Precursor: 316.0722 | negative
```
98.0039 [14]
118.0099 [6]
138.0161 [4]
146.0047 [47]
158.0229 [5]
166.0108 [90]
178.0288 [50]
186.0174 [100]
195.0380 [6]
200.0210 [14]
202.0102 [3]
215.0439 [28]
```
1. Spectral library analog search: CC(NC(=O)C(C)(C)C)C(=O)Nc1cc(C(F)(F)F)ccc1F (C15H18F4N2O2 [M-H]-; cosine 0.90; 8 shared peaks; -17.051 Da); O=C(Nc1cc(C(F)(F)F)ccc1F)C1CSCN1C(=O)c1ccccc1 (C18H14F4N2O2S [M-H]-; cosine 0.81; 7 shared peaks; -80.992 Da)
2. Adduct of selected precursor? [M-H]-
3. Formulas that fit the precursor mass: C13H11F4N3O2 (+2.3 ppm), C11H17ClN5O2P (-4.3 ppm), C11H19F3NO2PS (-9.9 ppm); 63 CHNOPSFCl formulas within 10 ppm
4. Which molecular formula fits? C13H11F4N3O2
5. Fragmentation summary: 186.0174 C8H3F3NO-, 178.0288 C7H4F4N-, 166.0108 C8H2F2NO-
6. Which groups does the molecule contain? amide, nitrile, benzene ring, trifluoromethyl, aryl fluoride
7. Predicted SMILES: CN(CCC#N)C(=O)C(=O)Nc1cc(C(F)(F)F)ccc1F
8. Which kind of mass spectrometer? Bruker timsTOF Pro 2
9. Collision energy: 40 eV
10. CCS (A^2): 165.9
